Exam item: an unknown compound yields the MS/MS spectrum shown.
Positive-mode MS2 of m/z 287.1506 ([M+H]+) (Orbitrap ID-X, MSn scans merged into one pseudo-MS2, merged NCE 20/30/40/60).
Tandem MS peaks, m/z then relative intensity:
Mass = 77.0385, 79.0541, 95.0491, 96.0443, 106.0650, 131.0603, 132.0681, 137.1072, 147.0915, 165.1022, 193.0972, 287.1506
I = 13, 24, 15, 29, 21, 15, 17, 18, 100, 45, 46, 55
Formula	C15H18N4O2
Smiles	Cn1cc(C(=O)Nc2ccncc2)c(C2CCOCC2)n1
Name	1-methyl-3-(oxan-4-yl)-N-(pyridin-4-yl)-1H-pyrazole-4-carboxamide
